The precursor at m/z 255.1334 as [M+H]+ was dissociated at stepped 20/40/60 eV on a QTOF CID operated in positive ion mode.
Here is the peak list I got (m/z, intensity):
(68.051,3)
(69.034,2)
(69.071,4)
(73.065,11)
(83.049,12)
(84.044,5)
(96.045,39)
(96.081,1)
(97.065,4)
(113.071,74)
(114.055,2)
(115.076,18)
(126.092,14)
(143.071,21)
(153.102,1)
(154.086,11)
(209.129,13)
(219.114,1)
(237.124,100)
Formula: C12H18N2O4
SMILES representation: O=C(O)CC(C)(C)CC(=O)NCc1nocc1C
Common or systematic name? 3,3-dimethyl-4-{[(4-methyl-1,2-oxazol-3-yl)methyl]carbamoyl}butanoic acid
